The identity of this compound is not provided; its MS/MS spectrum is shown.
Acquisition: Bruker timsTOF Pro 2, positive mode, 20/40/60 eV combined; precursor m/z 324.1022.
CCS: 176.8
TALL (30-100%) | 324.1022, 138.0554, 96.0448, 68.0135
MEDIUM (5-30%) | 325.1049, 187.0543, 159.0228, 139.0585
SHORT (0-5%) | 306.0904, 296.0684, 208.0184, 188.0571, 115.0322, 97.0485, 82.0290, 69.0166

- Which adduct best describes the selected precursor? [M+H]+
- Suggest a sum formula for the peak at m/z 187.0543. C7H11N2O2S+
- Neutral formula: C14H17N3O4S
- Calc. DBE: 8
- Structure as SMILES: CCOC(=O)c1sc(NC(=O)c2c(CC)noc2C)nc1C
